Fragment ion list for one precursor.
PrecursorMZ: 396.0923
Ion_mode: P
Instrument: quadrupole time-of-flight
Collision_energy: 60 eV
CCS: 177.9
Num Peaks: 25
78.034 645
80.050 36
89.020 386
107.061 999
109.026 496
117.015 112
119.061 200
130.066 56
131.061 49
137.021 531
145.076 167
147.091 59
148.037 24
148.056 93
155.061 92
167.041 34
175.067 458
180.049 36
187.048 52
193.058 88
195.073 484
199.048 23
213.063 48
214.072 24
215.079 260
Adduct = [M+H]+
Formula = C16H12F3N5O4
Smiles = c1cccc(N2CCC(c3nc(-c4ccc([N+](=O)[O-])o4)no3)(C(F)(F)F)C2)n1
Name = 2-{3-[3-(5-nitrofuran-2-yl)-1,2,4-oxadiazol-5-yl]-3-(trifluoromethyl)pyrrolidin-1-yl}pyridine
